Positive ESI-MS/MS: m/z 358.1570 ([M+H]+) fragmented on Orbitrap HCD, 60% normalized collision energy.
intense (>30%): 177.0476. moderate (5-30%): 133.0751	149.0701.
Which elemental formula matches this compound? C19H23N3O2S. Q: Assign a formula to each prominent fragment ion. 177.0476 C9H9N2S+; 133.0751 C8H9N2+. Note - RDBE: 10. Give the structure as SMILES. COCCn1c(C)cc(C(=O)CSc2nc(C)cc(C)c2C#N)c1C.
